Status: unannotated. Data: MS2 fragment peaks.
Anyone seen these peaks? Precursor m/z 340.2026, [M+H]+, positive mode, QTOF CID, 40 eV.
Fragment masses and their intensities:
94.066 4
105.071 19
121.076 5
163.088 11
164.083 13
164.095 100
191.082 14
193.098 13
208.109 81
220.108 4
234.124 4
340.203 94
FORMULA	C20H25N3O2
SMILES	Cc1ccccc1CC(C)NC(=O)c1cncc(N2CCOCC2)c1
